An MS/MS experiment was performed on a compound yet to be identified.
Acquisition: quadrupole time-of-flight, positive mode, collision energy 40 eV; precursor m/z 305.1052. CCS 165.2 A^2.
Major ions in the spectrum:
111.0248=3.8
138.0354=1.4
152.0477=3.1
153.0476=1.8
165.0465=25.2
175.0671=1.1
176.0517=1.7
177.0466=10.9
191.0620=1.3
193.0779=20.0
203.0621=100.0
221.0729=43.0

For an [M+H]+ ion, the uncharged species has mass 305.1052 - 1.0073 = 304.0979 Da.
54 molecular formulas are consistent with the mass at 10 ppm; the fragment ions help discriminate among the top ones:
C15H17N2O3P +0.8 ppm, 100%
C14H13FN4O3 +2.5 ppm, 100%
C8H14FN8O2P +5.9 ppm, 100%
Fragments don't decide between C14H13FN4O3 and C15H17N2O3P here. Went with C14H13FN4O3 (+2.5 ppm, RDBE 10).
Fragment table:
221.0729 C11H10FN2O2+, loss of C3H4N2O
203.0621 C11H8FN2O+, loss of C3H6N2O2
193.0779 C10H10FN2O+, loss of C4H4N2O2
177.0466 C9H6FN2O+, loss of C5H8N2O2
165.0465 C8H6FN2O+, loss of C6H8N2O2
Candidate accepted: Cc1noc(C2CC(O)CN2c2nc3cc(F)ccc3o2)n1, C14H13FN4O3.
